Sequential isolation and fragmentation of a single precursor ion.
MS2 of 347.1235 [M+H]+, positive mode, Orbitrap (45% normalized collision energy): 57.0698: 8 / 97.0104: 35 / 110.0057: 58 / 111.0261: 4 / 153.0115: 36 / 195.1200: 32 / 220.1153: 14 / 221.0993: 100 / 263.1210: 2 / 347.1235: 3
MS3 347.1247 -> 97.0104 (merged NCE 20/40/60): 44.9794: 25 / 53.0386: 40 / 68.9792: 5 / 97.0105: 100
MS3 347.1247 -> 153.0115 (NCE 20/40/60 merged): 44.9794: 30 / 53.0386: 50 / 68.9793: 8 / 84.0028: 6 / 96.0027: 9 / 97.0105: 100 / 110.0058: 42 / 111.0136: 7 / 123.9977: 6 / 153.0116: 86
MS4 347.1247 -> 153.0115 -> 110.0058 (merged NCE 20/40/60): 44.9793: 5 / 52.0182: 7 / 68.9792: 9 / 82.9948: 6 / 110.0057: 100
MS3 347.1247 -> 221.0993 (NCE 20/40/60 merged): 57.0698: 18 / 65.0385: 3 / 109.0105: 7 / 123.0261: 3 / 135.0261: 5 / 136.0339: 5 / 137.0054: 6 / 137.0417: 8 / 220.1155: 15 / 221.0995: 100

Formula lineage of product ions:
C18H23N2OS2+ -(C13H18N2OS)-> C5H5S+
C18H23N2OS2+ -(C12H18S)-> C6H5N2OS+ -(CHNO)-> C5H4NS+
C18H23N2OS2+ -(C5H6N2S)-> C13H17OS+
Question: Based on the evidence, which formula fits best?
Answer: C18H22N2OS2
Question: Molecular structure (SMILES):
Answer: CC(C)(C)C1CCc2c(C(=O)NN=Cc3cccs3)csc2C1
